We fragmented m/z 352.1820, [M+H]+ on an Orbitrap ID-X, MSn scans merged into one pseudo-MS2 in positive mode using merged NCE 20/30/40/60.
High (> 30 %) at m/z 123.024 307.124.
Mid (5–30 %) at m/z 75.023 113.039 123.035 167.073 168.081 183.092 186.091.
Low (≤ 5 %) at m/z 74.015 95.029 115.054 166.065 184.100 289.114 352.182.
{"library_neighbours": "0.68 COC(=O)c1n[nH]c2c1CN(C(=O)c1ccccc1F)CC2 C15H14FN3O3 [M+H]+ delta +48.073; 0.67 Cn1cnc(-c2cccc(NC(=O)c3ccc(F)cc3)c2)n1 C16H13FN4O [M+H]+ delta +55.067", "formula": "C21H22FN3O", "smiles": "CN(C)C1CCc2[nH]c3ccc(NC(=O)c4ccc(F)cc4)cc3c2C1"}
